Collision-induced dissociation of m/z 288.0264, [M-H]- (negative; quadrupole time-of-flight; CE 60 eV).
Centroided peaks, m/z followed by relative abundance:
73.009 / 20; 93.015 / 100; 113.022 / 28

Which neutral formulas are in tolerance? C10H9F2N3O3S (+1.4 ppm), C10H7ClF3N5 (-1.8 ppm), C14H12NO2PS (+3.6 ppm); 50 CHNOPSFCl formulas within 10 ppm. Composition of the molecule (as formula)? C10H9F2N3O3S. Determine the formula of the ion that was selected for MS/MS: C10H8F2N3O3S-. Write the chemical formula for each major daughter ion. 113.022 C6H3F2-. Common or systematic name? N-(5-ethyl-1,2,4-oxadiazol-3-yl)-2,5-difluorobenzene-1-sulfonamide. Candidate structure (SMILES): CCc1nc(NS(=O)(=O)c2cc(F)ccc2F)no1.
